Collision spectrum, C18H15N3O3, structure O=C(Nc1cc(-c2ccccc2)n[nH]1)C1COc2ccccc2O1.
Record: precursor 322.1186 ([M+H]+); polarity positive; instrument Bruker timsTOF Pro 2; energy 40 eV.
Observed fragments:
Major (> 30 %):
196.0879, 135.0446, 160.0875
Moderate (5–30 %):
214.0984, 170.0721, 107.0495, 184.0874, 186.0668, 212.0822
Minor (≤ 5 %):
77.0384, 115.0547, 143.0605, 172.0875, 118.0656, 144.0682
CCS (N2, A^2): 179.3
